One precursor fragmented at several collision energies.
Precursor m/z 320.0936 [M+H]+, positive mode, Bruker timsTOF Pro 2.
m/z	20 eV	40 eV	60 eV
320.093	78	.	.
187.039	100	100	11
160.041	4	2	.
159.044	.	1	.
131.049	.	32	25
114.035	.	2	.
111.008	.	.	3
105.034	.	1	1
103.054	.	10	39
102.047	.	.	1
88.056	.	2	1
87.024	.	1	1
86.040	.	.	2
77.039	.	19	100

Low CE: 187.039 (C11H7O3+) most intense. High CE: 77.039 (C6H5+) most intense.
Question: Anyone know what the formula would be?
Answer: C16H14FNO5
Question: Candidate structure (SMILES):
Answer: O=C(c1ccc(Oc2ccccc2)o1)N1CCC(F)(C(=O)O)C1
